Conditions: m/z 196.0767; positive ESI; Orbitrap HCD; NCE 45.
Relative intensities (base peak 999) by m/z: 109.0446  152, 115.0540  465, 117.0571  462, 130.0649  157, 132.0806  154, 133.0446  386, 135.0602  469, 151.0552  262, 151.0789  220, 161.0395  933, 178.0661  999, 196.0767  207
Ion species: [M+H]+. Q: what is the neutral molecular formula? C10H10FNO2. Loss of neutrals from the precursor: H2O (water) to 178.0661. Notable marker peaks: 109.0446 = fluorobenzyl. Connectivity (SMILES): O=C(O)c1cc(F)cc2c1CNCC2.
